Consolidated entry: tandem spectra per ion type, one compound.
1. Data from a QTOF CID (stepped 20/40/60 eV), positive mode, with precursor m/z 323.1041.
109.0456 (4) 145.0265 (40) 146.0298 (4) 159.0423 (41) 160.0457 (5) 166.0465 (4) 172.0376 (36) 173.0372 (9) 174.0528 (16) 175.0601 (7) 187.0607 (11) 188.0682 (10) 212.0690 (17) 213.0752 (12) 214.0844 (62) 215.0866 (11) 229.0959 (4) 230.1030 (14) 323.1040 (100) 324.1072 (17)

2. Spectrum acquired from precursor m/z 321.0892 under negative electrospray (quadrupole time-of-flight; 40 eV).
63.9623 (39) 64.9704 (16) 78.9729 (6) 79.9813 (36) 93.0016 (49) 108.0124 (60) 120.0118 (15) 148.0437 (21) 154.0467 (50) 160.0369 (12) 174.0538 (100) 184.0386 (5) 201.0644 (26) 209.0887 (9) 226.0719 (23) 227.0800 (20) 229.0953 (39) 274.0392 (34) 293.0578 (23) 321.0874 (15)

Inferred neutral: 322.0968 from 323.1041 as [M+H]+; 322.0965 from 321.0892 as [M-H]-
- What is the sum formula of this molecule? C13H17F3N2O2S
- Assign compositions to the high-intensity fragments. from the [M+H]+ precursor, 214.0844 C11H11F3N+, 212.0690 C11H9F3N+, 172.0376 C8H5F3N+, 159.0423 C8H6F3+, 145.0265 C7H4F3+
- Structure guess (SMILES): c1cc(N2CCC(NS(=O)(=O)CC)C2)ccc1C(F)(F)F
- Common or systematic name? N-{1-[4-(trifluoromethyl)phenyl]pyrrolidin-3-yl}ethane-1-sulfonamide
